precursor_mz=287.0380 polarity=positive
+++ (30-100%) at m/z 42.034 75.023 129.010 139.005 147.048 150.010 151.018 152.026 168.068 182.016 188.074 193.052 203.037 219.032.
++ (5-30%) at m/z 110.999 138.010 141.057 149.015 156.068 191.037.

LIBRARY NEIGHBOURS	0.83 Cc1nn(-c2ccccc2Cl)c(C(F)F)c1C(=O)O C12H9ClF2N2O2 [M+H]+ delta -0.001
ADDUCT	[M+H]+
FORMULA	C12H9ClF2N2O2
SMILES	Cc1nn(-c2cccc(Cl)c2)c(C(F)F)c1C(=O)O
INSTRUMENT	Orbitrap ID-X
COLLISION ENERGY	NCE 60
